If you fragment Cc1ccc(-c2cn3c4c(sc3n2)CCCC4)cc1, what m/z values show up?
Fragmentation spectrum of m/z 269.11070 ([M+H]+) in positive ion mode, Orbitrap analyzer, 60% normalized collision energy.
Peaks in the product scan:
>30%:
241.07929 [C14H13N2S+]	269.11049 [C16H17N2S+]
5-30%:
157.07585	79.05403 [C6H7+]	105.06970	131.07283	227.07629
<5%:
117.05712
